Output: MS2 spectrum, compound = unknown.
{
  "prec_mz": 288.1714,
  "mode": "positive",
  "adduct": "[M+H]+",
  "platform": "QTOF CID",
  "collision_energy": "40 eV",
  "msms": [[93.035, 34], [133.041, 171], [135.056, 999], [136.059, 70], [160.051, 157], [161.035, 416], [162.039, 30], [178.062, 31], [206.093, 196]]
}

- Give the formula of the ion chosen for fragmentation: C16H22N3O2+
- Which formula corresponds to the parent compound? C16H21N3O2
- Note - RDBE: 8
- Proposed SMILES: n1c(N)oc2ccc(C(=O)N(CC)C3CCCCC3)cc12
